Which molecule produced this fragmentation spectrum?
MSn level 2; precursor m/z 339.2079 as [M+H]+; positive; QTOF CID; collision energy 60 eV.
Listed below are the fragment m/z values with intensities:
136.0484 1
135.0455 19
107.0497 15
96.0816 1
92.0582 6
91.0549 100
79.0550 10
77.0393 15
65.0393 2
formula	C21H26N2O2
groups	amide, phenol, tertiary amine, benzene ring, piperidine
smiles	Cc1ccc(C(=O)NCC2CCN(Cc3ccccc3)CC2)cc1O
